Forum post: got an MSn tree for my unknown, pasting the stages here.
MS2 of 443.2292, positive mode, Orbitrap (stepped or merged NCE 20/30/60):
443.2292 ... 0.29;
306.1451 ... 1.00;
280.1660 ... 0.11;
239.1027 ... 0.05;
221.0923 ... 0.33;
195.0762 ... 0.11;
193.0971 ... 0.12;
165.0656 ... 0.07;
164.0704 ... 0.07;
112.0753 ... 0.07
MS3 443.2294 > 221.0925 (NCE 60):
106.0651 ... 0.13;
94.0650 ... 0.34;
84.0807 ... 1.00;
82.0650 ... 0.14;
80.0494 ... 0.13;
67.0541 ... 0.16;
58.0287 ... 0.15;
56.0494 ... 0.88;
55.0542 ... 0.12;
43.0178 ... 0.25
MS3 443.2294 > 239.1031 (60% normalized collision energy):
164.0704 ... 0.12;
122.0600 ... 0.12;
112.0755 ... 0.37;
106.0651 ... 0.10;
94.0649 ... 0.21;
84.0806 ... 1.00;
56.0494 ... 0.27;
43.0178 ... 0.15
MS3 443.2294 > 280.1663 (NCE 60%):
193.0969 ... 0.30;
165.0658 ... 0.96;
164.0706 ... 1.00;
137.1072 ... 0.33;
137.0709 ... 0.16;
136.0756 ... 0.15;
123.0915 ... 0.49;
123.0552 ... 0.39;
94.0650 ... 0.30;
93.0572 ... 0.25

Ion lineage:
C23H31N4O5+ -(C12H18N2O2)-> C11H13N2O3+
C23H31N4O5+ -(C9H9NO2)-> C14H22N3O3+
Q: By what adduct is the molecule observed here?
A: [M+H]+
Q: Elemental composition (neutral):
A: C23H30N4O5
Q: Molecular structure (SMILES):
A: C1(c2nc(C(=O)N3CCOCC3)c(C)o2)CCN(C(=O)Nc2ccc(OC)cc2C)CC1
Q: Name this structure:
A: N-(4-METHOXY-2-METHYLPHENYL)-4-[5-METHYL-4-(MORPHOLINE-4-CARBONYL)-1,3-OXAZOL-2-YL]PIPERIDINE-1-CARBOXAMIDE
